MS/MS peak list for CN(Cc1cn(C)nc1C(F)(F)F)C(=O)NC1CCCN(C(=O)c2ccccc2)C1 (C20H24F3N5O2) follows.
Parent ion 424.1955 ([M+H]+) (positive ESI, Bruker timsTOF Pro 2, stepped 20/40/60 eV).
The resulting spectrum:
77.0393(5.6%), 105.0341(41.4%), 163.0483(100.0%) "C6H6F3N2+", 194.0904(38.3%) "C7H11F3N3+", 231.1134(39.9%) "C13H15N2O2+", 367.1746(5.1%), 424.1963(5.2%) "C20H25F3N5O2+"
CCS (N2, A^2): 191.3
